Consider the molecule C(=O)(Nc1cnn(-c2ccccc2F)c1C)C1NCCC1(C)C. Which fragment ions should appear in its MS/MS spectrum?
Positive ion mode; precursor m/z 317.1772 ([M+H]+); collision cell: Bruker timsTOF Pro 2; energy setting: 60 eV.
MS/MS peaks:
175.067:51[C10H8FN2+] 148.056:85 136.056:78 98.097:999[C6H12N+] 96.081:154[C6H10N+] 83.073:260[C5H9N+] 82.065:260[C5H8N+] 82.052:35[C4H6N2+] 81.070:43[C6H9+] 79.054:27[C6H7+] 69.070:27[C5H9+] 68.050:67[C4H6N+]
CCS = 183.9
